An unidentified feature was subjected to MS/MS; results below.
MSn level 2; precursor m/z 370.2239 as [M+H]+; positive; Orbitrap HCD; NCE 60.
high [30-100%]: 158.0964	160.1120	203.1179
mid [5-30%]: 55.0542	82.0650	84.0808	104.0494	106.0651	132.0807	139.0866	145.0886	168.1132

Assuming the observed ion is [M+H]+, M is 370.2239 - 1.0073 = 369.2166 Da.
Searched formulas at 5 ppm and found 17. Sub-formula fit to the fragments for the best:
C20H27N5O2 +0.4 ppm, 100%
C17H28FN5O3 -2.7 ppm, 100%
C18H32N3O3P -4.1 ppm, 100%
Candidate C20H27N5O2 preferred (+0.4 ppm, RDBE 10); candidates such as C17H28FN5O3 achieve the same coverage only with more heteroatom kinds.
Taking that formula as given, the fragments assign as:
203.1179 C12H15N2O+, loss of C8H13N3O
168.1132 C8H14N3O+, loss of C12H14N2O
160.1120 C11H14N+, loss of C9H14N4O2
158.0964 C11H12N+, loss of C9H16N4O2
139.0866 C7H11N2O+, loss of C13H17N3O
132.0807 C9H10N+, loss of C11H18N4O2
106.0651 C7H8N+, loss of C13H20N4O2
104.0494 C7H6N+, loss of C13H22N4O2
55.0542 C4H7+, loss of C16H21N5O2
With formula C20H27N5O2, the structure that explains the spectrum is Cc1noc(C2CCCN(C(=O)NCC3CCN(c4ccccc4)C3)C2)n1.
